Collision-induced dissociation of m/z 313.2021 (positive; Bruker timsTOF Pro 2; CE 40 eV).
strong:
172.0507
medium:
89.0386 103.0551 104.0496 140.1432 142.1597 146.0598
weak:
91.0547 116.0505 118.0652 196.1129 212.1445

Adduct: [M+H]+
Formula: C18H24N4O
Smiles: CC(C)CC1CCCN(C(=O)c2nn[nH]c2-c2ccccc2)C1
